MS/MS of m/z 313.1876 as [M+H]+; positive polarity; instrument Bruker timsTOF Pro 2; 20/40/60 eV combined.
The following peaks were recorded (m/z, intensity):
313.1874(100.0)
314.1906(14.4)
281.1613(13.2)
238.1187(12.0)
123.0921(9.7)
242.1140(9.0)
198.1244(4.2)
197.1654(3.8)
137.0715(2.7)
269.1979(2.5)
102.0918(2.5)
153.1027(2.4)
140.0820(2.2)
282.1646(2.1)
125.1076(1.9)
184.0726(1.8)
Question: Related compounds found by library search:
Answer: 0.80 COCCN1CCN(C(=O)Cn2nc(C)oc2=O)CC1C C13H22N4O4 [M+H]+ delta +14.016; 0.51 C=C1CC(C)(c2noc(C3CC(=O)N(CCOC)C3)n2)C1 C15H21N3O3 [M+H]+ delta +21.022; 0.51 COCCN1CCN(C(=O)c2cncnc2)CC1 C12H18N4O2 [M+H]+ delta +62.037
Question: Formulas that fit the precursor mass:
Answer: C14H30ClFN2S (+0.3 ppm), C14H24N4O4 (+1.8 ppm), C14H25ClN6 (-8.3 ppm), C11H28N4O4S (-9.0 ppm), C12H23F3N4O2 (+9.7 ppm); 22 CHNOPSFCl formulas within 10 ppm
Question: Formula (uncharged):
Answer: C14H24N4O4
Question: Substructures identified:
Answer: amide, methoxy, tertiary amine, piperazine
Question: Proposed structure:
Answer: CCC1CN(C(=O)Cn2nc(C)oc2=O)CCN1CCOC
Question: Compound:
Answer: 3-{2-[3-ethyl-4-(2-methoxyethyl)piperazin-1-yl]-2-oxoethyl}-5-methyl-2,3-dihydro-1,3,4-oxadiazol-2-one
